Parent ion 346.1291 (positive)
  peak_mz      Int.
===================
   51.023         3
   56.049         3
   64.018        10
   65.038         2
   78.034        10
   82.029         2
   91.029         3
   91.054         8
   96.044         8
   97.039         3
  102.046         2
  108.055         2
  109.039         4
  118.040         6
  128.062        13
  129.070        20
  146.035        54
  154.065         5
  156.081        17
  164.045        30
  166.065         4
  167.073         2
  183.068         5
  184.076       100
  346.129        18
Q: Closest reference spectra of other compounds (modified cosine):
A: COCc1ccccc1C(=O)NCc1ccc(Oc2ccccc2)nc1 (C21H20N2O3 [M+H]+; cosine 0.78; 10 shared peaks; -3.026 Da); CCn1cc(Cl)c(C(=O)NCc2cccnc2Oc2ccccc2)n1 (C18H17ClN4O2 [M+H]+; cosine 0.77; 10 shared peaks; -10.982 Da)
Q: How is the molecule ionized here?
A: [M+H]+
Q: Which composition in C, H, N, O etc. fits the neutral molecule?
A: C19H15N5O2
Q: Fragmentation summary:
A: 184.076 C12H10NO+; 183.068 C12H9NO+; 156.081 C11H10N+; 146.035 C7H4N3O+; 118.040 C6H4N3+; 96.044 C5H6NO+; 78.034 C5H4N+; 64.018 C4H2N+
Q: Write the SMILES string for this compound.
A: O=C(NCc1cccnc1Oc1ccccc1)c1cnn2cccnc12
Q: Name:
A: N-[(2-PHENOXYPYRIDIN-3-YL)METHYL]PYRAZOLO[1,5-A]PYRIMIDINE-3-CARBOXAMIDE
Q: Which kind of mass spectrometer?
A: Orbitrap ID-X, MSn scans merged into one pseudo-MS2
Q: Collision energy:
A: merged NCE 20/30/40/60
